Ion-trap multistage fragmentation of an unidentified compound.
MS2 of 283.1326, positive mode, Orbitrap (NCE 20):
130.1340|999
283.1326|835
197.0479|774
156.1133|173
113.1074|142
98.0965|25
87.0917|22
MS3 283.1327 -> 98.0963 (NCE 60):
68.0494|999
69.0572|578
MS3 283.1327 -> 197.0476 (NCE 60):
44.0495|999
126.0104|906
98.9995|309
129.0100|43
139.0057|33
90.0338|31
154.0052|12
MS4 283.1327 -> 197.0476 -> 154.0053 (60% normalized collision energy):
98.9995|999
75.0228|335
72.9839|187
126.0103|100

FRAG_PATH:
C13H20ClN4O+ -(C7H8ClN3O)-> C6H12N+
C13H20ClN4O+ -(C4H10N2)-> C9H10ClN2O+ -(C2H5N)-> C7H5ClNO+
1. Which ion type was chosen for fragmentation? [M+H]+
2. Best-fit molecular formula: C13H19ClN4O
3. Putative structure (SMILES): O=C(NCCN1CCNCC1)Nc1ccc(Cl)cc1
